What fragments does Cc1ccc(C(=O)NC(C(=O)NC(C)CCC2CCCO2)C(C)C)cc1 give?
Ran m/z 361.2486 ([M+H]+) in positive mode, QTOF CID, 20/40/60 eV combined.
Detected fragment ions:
abundant [above 30% of base peak]: 119.0496, 144.1391
less abundant [5-30%]: 91.0545, 190.1236, 127.1123, 218.1182, 71.0493, 109.1017
low abundance [below 5%]: 67.0544
Ion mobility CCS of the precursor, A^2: 192.7
